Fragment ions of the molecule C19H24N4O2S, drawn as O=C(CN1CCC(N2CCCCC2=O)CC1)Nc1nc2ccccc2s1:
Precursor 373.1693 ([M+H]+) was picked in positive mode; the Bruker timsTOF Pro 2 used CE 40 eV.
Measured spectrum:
mz,intensity
96.0812,20
138.0921,2
151.0333,2
152.1077,100
166.1234,6
195.1501,41
